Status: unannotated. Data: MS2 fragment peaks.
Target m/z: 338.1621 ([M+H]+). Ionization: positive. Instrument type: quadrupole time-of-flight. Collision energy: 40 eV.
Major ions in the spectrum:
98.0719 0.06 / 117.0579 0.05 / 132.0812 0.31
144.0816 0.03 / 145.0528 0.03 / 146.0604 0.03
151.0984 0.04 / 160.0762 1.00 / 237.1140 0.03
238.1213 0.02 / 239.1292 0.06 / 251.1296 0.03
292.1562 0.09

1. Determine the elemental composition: C18H19N5O2
2. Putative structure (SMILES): Cc1cc(NC(=O)C2CC(=O)N(C)c3ccccc32)nn1CCC#N
